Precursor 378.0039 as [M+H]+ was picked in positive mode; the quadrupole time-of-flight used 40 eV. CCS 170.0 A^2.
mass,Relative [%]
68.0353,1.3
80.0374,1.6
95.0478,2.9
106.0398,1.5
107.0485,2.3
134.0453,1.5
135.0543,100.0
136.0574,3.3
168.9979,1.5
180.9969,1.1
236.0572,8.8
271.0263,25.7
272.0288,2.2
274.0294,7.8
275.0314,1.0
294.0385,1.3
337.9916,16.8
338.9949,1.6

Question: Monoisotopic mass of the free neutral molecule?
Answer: 376.9961
Question: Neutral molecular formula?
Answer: C12H7ClF3N5O2S
Question: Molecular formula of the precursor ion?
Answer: C12H8ClF3N5O2S+
Question: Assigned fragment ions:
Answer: 337.9916 C12H6ClFN5O2S+
Question: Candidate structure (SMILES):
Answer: O=S(=O)(Nc1nc2ncccn2n1)c1c(Cl)cccc1C(F)(F)F
